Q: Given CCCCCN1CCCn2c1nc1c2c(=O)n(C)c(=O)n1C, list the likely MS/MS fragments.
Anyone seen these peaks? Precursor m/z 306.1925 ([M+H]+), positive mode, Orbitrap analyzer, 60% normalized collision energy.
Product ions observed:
```text
70.0648 / 6.3 <C4H8N+>
97.0756 / 17.7
123.0661 / 7.4
137.0818 / 29.3 <C6H9N4+>
150.0896 / 8.1 <C7H10N4+>
151.0974 / 8.8 <C7H11N4+>
208.0828 / 6.0 <C8H10N5O2+>
221.1760 / 100.0
222.0985 / 8.6 <C9H12N5O2+>
234.1474 / 14.9
235.1062 / 6.2 <C10H13N5O2+>
249.1710 / 10.7
```
